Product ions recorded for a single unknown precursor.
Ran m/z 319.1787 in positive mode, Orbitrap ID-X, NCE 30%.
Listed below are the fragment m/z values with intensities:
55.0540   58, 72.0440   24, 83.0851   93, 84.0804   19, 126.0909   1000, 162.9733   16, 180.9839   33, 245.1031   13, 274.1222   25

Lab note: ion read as [M+H]+, so M = 319.1787 - 1.0073 = 318.1714 Da.
Formula: C13H26N4O3S, -3.6 ppm, RDBE 3 (one of 10 candidates at 5 ppm).
MS2 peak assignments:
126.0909 C7H12NO+, loss of C6H15N3O2S
83.0851 C6H11+, loss of C7H16N4O3S
55.0540 C4H7+, loss of C9H20N4O3S
Cleavage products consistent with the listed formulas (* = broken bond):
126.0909 *C(=O)N1CCC(C)CC1
83.0851 *CCC(C)CC*
So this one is N,N-dimethyl-4-(4-methylpiperidine-1-carbonyl)piperazine-1-sulfonamide, C13H26N4O3S, with SMILES CC1CCN(C(=O)N2CCN(S(=O)(=O)N(C)C)CC2)CC1.
